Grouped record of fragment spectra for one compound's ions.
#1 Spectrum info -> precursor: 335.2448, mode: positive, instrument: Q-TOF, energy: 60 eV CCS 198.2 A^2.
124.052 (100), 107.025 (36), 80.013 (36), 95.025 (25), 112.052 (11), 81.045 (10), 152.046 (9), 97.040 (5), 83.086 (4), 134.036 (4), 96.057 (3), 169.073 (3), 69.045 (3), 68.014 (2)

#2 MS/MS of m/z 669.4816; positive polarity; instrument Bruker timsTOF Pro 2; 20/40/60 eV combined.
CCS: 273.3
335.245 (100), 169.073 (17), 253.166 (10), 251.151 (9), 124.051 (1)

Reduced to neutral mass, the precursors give 334.2375 from 335.2448 as [M+H]+, 334.2372 from 669.4816 as [2M+H]+.
Proposed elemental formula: C18H30N4O2
Fragment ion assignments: from the [M+H]+ precursor, 124.052 C5H6N3O+, 112.052 C4H6N3O+, 107.025 C5H3N2O+, 95.025 C4H3N2O+, 80.013 C4H2NO+
Proposed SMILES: CC(NC(=O)c1cnn(CC(=O)NC2CCCCC2)c1)C(C)(C)C
